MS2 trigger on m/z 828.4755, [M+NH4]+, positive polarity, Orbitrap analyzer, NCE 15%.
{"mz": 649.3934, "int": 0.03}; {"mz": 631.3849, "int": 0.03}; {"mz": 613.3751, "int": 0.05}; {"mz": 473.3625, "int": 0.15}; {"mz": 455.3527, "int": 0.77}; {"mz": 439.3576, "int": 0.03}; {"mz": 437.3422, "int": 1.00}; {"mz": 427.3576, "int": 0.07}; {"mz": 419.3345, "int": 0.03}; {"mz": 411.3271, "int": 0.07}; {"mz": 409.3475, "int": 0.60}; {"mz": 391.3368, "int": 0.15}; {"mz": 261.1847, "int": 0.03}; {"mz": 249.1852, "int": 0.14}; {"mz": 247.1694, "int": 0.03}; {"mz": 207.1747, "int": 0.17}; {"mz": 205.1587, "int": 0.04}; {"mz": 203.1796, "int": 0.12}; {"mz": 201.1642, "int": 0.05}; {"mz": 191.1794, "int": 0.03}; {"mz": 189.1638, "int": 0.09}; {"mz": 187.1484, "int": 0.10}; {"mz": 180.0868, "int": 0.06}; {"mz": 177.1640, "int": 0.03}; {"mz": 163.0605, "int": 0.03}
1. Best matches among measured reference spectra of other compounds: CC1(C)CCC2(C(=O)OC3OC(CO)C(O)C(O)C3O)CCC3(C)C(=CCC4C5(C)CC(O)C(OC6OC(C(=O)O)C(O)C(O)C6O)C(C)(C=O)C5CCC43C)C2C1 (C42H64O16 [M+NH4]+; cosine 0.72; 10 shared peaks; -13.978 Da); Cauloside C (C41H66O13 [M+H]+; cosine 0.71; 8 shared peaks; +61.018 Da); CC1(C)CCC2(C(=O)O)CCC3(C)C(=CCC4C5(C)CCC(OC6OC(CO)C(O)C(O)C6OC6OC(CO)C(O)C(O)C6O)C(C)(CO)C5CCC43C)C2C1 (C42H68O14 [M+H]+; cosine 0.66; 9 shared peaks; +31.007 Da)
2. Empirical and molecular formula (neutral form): C42H66O15
3. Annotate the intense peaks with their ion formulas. 455.3527 C30H47O3+; 437.3422 C30H45O2+; 409.3475 C29H45O+
4. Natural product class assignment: Terpenoids; Triterpenoids
5. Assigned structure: CC1(C)CCC2(C(=O)OC3OC(CO)C(O)C(O)C3O)CCC3(C)C(=CCC4C5(C)CC(O)C(OC6OC(C(=O)O)C(O)C(O)C6O)C(C)(C)C5CCC43C)C2C1
6. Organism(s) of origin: Galium rivale
